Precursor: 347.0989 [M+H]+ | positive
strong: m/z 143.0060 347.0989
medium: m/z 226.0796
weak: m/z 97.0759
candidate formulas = C15H20ClFN2O2S (-0.5 ppm), C15H14N4O6 (+0.8 ppm), C17H21Cl2FO2 (+3.9 ppm), C14H19ClN2O6 (-4.5 ppm); 50 CHNOPSFCl formulas within 5 ppm
formula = C15H20ClFN2O2S
groups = tertiary amine, sulfonamide, benzene ring, piperidine, aryl fluoride, aryl chloride
smiles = O=S(=O)(NC1CCCN(Cc2c(F)cccc2Cl)C1)C1CC1
instrument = Orbitrap ID-X
collision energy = merged NCE 20/45/60
